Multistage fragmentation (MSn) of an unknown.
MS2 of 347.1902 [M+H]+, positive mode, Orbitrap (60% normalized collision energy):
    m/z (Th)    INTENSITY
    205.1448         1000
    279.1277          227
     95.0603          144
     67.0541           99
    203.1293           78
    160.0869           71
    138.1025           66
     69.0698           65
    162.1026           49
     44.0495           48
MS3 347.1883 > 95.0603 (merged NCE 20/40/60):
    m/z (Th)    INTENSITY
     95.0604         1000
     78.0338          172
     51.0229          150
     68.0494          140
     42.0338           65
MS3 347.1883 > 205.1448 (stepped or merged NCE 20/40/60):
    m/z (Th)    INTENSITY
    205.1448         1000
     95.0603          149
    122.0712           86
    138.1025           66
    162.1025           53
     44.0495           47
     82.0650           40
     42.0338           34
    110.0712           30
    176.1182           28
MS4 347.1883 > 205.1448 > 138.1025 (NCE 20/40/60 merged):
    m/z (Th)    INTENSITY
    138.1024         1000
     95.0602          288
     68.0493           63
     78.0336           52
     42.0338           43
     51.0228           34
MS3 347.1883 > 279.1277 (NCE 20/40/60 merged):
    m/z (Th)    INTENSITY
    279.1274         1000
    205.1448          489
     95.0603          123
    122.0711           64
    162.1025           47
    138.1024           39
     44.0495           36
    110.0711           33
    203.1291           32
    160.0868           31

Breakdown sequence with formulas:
C18H27N4OS+ -(C13H20N2OS)-> C5H7N2+
C18H27N4OS+ -(C7H10OS)-> C11H17N4+ -(C4H5N)-> C7H12N3+
C18H27N4OS+ -(C5H8)-> C13H19N4OS+
formula: C18H26N4OS
smiles: O=C(CSC1CCCC1)N1CC2CN(c3ccc(C)nn3)CC2C1
